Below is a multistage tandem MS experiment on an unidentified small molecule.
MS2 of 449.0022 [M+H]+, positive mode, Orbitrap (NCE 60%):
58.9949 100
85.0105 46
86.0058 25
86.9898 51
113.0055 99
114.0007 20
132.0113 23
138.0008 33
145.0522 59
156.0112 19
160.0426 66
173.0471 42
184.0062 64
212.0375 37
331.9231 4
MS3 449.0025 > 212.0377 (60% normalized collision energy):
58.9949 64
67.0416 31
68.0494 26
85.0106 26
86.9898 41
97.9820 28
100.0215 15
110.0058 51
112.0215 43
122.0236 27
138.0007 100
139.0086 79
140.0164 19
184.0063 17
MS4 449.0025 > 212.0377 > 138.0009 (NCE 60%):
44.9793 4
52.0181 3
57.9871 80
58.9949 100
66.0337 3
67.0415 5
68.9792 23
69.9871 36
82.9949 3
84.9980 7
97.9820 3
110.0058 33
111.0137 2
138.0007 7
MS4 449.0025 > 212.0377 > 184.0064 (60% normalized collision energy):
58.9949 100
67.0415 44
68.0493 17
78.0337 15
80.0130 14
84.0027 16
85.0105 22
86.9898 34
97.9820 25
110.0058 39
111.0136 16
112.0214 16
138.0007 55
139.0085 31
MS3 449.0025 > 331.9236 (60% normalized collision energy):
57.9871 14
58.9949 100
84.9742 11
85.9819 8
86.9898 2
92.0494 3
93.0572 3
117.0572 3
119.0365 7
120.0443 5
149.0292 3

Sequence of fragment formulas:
C15H18IN2O4S+ -(C6H8INO)-> C9H10NO3S+ -(C3H6O2)-> C6H4NOS+
C15H18IN2O4S+ -(C6H8INO)-> C9H10NO3S+ -(C2H4)-> C7H6NO3S+
C15H18IN2O4S+ -(C5H11NO2)-> C10H7INO2S+
- Elemental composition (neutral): C15H17IN2O4S
- Please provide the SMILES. c1cc(I)ccc1N1C(=O)CC(SCC(N)C(=O)OCC)C1=O
